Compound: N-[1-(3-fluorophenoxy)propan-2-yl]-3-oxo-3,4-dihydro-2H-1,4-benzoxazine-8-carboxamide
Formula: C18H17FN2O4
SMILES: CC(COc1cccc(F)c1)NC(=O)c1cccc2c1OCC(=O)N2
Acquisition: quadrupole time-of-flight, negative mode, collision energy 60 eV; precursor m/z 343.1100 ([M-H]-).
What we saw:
Peak m/z | I | label
91.0196 | 188 | 
111.0257 | 999 | C6H4FO-
143.0252 | 163 | C8H3N2O-
144.0459 | 118 | C9H6NO-
145.0416 | 402 | 
146.0614 | 94 | C9H8NO-
173.0357 | 161 | C9H5N2O2-
173.0723 | 129 | C10H9N2O-
